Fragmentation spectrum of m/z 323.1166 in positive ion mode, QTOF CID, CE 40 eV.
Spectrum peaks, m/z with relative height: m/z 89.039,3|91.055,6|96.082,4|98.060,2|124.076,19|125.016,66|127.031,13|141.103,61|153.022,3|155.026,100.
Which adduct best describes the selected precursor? [M+H]+
What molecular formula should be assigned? C16H19ClN2O3
Resolved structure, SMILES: COc1ccc(Cl)cc1CC(=O)N1CCCC2C(=O)NCC21
